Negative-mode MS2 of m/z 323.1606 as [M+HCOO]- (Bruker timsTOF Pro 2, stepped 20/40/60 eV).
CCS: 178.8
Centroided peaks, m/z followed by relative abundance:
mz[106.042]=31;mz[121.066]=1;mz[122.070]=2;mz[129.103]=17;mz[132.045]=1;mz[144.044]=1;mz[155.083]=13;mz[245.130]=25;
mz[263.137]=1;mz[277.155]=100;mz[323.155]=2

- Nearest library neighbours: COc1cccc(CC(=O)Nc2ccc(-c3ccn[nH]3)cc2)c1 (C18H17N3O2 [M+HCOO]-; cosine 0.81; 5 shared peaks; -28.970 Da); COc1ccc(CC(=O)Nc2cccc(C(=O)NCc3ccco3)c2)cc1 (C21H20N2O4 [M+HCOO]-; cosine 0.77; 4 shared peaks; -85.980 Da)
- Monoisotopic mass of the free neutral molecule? 278.1630
- Give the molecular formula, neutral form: C15H22N2O3
- What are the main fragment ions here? 277.155 C15H21N2O3-, 245.130 C14H17N2O2-, 155.083 C7H11N2O2-, 129.103 C6H13N2O-, 106.042 C7H6O-
- Top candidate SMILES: COc1ccccc1CC(=O)NCCNC(=O)C(C)C
- Annotated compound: N-{2-[2-(2-methoxyphenyl)acetamido]ethyl}-2-methylpropanamide
